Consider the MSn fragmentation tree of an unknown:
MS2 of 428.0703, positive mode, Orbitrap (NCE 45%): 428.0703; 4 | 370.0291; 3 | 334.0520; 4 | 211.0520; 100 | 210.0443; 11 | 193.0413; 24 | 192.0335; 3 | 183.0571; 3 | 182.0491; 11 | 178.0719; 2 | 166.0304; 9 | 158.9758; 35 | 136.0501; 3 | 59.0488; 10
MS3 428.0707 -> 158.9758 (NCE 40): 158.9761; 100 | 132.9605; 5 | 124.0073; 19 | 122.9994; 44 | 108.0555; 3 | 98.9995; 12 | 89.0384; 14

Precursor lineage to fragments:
C17H20Cl2N5O2S+ -(C10H15N5O2S)-> C7H5Cl2+
Adduct: [M+H]+
Formula: C17H19Cl2N5O2S
Smiles: COCCn1c(SCc2ccc(Cl)cc2Cl)nnc1-c1cn(C)nc1OC
